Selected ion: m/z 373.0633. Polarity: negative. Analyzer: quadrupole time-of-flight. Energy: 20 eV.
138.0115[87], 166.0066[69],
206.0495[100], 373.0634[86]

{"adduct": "[M-H]-", "neutral_mass": "374.0701", "candidate_formulas": "C21H17ClF2S (-0.5 ppm), C18H16Cl2N4O (+1.2 ppm), C10H12F5N6O2P (+7.0 ppm), C13H18ClF3N2O3S (+7.2 ppm), C13H13ClF6N4 (-7.3 ppm); 178 CHNOPSFCl formulas within 10 ppm", "formula": "C18H16Cl2N4O", "rdbe": "12", "smiles": "Cc1cc(C)n(-c2ccc(Cl)c(C(=O)NCc3ccc(Cl)cc3)n2)n1"}
